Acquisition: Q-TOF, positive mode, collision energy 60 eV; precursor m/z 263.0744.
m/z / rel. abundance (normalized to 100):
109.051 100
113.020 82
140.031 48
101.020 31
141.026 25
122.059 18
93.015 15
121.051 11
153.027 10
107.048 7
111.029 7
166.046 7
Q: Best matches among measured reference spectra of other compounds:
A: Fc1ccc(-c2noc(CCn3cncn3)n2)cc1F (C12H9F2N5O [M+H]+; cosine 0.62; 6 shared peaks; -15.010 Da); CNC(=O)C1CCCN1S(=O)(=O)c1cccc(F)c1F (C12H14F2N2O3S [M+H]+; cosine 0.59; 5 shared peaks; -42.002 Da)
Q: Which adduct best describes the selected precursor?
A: [M+H]+
Q: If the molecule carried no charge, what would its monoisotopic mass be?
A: 262.0666
Q: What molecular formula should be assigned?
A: C12H8F2N4O
Q: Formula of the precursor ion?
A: C12H9F2N4O+
Q: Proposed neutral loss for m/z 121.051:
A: C7H4F2O
Q: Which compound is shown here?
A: 7-(3,4-difluorophenoxy)-5-methyl-[1,2,4]triazolo[1,5-a]pyrimidine
Q: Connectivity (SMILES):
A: Cc1cc(Oc2ccc(F)c(F)c2)n2ncnc2n1
